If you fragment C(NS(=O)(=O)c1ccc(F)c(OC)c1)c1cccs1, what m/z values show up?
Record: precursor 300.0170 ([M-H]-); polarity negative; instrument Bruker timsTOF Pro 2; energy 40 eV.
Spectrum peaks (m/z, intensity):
82.9967 [100]
125.0409 [63] (C7H6FO-)
110.0176 [56] (C6H3FO-)
220.0242 [27]
126.0125 [23]
64.9707 [17] (HO2S-)
189.0029 [13] (C7H6FO3S-)
125.0282 [9]
105.0351 [9] (C7H5O-)
204.0134 [6] (C7H7FNO3S-)
173.9804 [4]
136.0199 [3]
138.0369 [2]
173.9683 [2] (C5H4NO2S2-)
63.9628 [2] (O2S-)
